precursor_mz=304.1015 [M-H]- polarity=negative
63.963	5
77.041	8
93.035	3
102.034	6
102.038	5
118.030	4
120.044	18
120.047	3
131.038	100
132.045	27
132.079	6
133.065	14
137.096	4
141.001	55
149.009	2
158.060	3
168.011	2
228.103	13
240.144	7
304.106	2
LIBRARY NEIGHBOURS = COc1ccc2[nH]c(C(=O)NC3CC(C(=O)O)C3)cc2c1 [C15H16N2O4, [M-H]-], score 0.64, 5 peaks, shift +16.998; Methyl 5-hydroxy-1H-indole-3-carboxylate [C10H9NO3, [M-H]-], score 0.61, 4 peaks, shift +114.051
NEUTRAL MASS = 305.1086
FORMULA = C16H19NO3S
SMILES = O=C(NC1CCS(=O)(=O)c2ccccc21)C1CC=CCC1
NAME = N-(1,1-dioxo-3,4-dihydro-2H-1lambda6-benzothiopyran-4-yl)cyclohex-3-ene-1-carboxamide
INSTRUMENT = Bruker timsTOF Pro 2
COLLISION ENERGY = 40 eV
CCS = 171.8
